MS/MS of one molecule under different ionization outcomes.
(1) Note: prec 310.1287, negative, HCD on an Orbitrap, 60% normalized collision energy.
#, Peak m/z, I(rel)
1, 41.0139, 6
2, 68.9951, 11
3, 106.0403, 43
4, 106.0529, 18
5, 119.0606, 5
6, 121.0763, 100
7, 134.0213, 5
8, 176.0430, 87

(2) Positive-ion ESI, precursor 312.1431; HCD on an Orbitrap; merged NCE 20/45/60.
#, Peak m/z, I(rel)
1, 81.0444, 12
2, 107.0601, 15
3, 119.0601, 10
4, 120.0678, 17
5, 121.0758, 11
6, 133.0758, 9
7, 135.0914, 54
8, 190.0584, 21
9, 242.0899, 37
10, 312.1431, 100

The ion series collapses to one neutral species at 311.1360 from 310.1287 as [M-H]-, 311.1358 from 312.1431 as [M+H]+.
1. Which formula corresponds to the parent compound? C14H16F3N5
2. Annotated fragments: from the [M-H]- precursor, 68.9951 CF3-
3. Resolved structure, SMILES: Cc1cc(C(F)(F)F)nc(N2CCC(c3ncc[nH]3)CC2)n1
